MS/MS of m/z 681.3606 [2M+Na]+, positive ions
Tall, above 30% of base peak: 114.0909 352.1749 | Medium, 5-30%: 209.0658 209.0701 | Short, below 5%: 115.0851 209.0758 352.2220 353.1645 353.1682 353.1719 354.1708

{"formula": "C17H23N5O2", "precursor_ion": "C34H46N10NaO4+", "smiles": "Cc1cccc(C)c1NC(=O)c1cn(CCN2CCOCC2)nn1", "instrument": "Bruker timsTOF Pro 2", "collision_energy": "60 eV", "ccs": "269.6"}
